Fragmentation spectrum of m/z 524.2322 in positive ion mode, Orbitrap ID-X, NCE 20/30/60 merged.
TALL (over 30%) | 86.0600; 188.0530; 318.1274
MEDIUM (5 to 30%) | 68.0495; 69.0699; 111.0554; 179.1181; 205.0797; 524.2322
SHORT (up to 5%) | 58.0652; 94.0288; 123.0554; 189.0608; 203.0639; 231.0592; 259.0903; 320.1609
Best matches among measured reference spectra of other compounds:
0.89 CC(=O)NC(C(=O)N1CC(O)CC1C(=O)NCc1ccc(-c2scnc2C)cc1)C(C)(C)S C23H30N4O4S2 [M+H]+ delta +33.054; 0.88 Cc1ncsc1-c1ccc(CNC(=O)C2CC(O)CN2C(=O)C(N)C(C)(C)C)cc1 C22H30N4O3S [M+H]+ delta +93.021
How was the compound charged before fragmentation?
[M+H]+
What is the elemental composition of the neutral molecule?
C27H33N5O4S
Which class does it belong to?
Organic acids and derivatives > Carboxylic acids and derivatives > Amino acids, peptides, and analogues
Identify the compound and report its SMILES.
Cc1ncsc1-c1ccc(CNC(=O)C2CC(O)CN2C(=O)C(NC(=O)C2(C#N)CC2)C(C)(C)C)cc1
